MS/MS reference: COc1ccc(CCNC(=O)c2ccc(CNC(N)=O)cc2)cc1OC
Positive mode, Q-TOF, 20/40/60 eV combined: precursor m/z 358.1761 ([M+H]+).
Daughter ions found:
77.0387:36 89.0390:81 104.0499:54 132.0451:259 150.0679:65 160.0398:298 165.0914:139 177.0664:999 268.1351:41 315.1715:50 341.1505:109 358.1762:168
